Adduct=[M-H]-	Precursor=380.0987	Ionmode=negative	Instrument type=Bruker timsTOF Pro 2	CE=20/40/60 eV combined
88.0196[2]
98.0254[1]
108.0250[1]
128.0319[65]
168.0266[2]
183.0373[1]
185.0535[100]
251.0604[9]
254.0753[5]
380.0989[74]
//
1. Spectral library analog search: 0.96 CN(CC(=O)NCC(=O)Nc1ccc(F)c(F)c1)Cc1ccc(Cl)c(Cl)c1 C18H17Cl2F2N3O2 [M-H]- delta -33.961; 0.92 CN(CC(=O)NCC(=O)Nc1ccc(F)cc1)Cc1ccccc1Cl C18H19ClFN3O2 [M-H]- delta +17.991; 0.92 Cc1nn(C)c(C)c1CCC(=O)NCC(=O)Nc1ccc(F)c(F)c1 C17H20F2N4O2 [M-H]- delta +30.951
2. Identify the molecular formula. C18H18ClF2N3O2
3. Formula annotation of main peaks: 185.0535 C8H7F2N2O-, 128.0319 C6H4F2N-
4. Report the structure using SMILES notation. CN(CC(=O)NCC(=O)Nc1ccc(F)c(F)c1)Cc1cccc(Cl)c1
